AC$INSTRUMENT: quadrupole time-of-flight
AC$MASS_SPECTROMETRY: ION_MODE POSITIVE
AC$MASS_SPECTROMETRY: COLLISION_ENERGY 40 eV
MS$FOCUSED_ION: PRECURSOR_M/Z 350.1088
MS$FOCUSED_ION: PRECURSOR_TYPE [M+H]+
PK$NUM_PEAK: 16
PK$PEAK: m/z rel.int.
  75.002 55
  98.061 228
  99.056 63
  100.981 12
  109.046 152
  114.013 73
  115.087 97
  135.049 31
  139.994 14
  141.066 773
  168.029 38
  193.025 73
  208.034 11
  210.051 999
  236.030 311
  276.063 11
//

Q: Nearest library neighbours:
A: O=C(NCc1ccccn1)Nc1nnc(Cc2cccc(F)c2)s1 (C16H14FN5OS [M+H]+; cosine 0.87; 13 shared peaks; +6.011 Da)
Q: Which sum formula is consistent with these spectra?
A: C15H16FN5O2S
Q: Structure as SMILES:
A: c1(NC(=O)NC2CC(=O)N(C)C2)nnc(Cc2cccc(F)c2)s1
